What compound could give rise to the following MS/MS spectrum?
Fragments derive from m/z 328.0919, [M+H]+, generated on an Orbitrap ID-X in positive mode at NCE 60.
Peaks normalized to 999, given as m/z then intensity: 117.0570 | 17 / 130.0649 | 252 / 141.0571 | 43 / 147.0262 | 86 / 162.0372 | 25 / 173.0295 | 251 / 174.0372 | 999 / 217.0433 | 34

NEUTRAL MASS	327.0842
PRECURSOR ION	C17H15FN3OS+
FRAGMENTS	217.0433 C11H9N2OS+; 174.0372 C10H8NS+; 173.0295 C10H7NS+
FORMULA	C17H14FN3OS
RDBE	12
GROUPS	urea, benzene ring, pyridine, thiophene, aryl fluoride
SMILES	O=C(NCc1cccnc1-c1cccs1)Nc1ccccc1F
